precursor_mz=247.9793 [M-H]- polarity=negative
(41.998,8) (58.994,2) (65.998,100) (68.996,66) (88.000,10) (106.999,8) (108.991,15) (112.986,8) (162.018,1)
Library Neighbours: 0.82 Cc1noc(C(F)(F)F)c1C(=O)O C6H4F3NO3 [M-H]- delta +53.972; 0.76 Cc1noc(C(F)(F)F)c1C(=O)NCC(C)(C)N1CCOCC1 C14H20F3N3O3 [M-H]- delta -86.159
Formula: C6HF6NO3
Groups: carboxylic acid; trifluoromethyl
Smiles: c1(C(=O)O)c(C(F)(F)F)noc1C(F)(F)F
Instrument: Orbitrap ID-X
Collision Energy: NCE 60%
